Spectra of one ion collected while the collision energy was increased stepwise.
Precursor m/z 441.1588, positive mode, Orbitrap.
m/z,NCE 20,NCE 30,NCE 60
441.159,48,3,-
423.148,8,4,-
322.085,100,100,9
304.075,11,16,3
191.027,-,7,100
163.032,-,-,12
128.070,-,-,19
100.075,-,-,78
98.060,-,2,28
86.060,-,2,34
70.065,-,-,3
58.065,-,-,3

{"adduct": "[M+H]+", "formula": "C22H24N4O4S", "smiles": "COc1ccc(C)cc1NC(=O)Cn1nc(C(=O)N2CCOCC2)cc1-c1cccs1"}
